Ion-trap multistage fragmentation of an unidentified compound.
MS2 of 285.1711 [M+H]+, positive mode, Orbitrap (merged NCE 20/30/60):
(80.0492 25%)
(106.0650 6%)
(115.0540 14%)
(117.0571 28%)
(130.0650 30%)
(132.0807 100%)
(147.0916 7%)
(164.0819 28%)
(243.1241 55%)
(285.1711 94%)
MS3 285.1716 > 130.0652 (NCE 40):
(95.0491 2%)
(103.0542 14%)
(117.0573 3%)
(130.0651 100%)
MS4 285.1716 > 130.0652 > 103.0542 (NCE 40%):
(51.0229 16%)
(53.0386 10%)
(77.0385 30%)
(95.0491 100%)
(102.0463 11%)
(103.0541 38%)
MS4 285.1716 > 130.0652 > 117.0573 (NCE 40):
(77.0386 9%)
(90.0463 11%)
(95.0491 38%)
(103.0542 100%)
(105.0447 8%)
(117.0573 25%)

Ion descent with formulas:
C16H21N4O+ -(C7H13N3O)-> C9H8N+ -(CHN)-> C8H7+
C16H21N4O+ -(C7H13N3O)-> C9H8N+ -(CH)-> C8H7N+
- What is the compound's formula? C16H20N4O
- SMILES: CC(C)Oc1nccnc1N1CCCC1c1cccnc1
